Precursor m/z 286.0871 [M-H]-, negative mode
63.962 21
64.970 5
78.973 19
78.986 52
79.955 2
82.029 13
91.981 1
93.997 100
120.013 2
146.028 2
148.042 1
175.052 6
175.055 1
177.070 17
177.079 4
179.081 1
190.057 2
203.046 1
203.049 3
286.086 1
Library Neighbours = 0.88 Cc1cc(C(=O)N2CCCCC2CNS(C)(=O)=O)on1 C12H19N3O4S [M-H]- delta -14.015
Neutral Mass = 287.0940
Candidate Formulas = C11H17N3O4S (+1.4 ppm), C14H14ClN5 (+2.1 ppm), C9H22NO5PS (-4.4 ppm), C17H12F3N (+7.6 ppm); 40 CHNOPSFCl formulas within 10 ppm
Formula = C11H17N3O4S
Fragments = 93.997 CH4NO2S-, 78.986 CH3O2S-, 63.962 O2S-
Rdbe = 5
Name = N-[1-(3-methyl-1,2-oxazole-5-carbonyl)piperidin-3-yl]methanesulfonamide
Smiles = Cc1cc(C(=O)N2CCCC(NS(C)(=O)=O)C2)on1
Instrument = Bruker timsTOF Pro 2
Collision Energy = 40 eV
Ccs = 162.2
